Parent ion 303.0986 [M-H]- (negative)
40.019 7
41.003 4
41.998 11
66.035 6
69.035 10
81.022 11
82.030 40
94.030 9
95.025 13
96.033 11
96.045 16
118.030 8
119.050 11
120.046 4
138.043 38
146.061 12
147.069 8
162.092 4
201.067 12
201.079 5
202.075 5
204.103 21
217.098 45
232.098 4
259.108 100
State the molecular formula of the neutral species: C15H16N2O5
Key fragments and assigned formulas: 259.108 C14H15N2O3-, 217.098 C12H13N2O2-, 138.043 C6H6N2O2-, 96.045 C5H6NO-, 82.030 C4H4NO-
Neutral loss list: CO2 (carbon dioxide) to 259.108
Is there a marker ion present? 41.998 = cyanate
Can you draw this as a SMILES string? COc1ccc(C(NC(=O)Cc2cc(C)on2)C(=O)O)cc1
Which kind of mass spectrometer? Orbitrap ID-X, MSn scans merged into one pseudo-MS2
Which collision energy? merged NCE 15/20/40/60
